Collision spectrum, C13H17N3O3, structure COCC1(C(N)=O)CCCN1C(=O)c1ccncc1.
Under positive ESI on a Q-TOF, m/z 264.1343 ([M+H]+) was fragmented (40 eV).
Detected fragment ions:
79.042 | 100 C5H5N+; 114.092 | 54 C6H12NO+; 80.050 | 26 C5H6N+; 106.029 | 16 C6H4NO+; 121.077 | 15 C7H9N2+; 82.066 | 13 C5H8N+; 107.037 | 10 C6H5NO+; 78.035 | 9 C5H4N+; 264.135 | 8 C13H18N3O3+; 161.108 | 8 C10H13N2+; 149.071 | 5 C8H9N2O+; 94.066 | 4 C6H8N+; 163.098 | 4; 96.045 | 3 C5H6NO+; 123.056 | 3 C6H7N2O+; 93.058 | 2 C6H7N+
